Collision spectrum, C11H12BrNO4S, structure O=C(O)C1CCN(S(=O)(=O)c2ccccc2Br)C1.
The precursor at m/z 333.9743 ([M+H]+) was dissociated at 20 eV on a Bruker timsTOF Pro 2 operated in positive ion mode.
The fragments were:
w (up to 5%): 154.9494 [C6H4Br+] 236.0061 | m (5 to 30%): 218.9120 [C6H4BrO2S+] 333.9743 [C11H13BrNO4S+] | s (over 30%): 287.9689 [C10H11BrNO2S+] 315.9635 [C11H11BrNO3S+]
